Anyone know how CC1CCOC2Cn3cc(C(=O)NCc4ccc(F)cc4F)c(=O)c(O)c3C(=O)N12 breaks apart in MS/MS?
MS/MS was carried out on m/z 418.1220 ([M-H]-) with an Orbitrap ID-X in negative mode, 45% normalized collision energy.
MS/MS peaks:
177.030 [1.00] C8H5N2O3-
346.064 [0.40]
176.022 [0.25] C8H4N2O3-
249.087 [0.21] C12H13N2O4-
305.037 [0.20]
279.058 [0.14]
110.024 [0.13] C5H4NO2-
277.042 [0.10]
418.121 [0.10] C20H18F2N3O5-
317.061 [0.09]
345.056 [0.09]
179.045 [0.08] C8H7N2O3-
136.003 [0.07] C6H2NO3-
274.082 [0.06] C13H12N3O4-
202.025 [0.05] C9H4N3O3-
148.027 [0.04] C7H4N2O2-
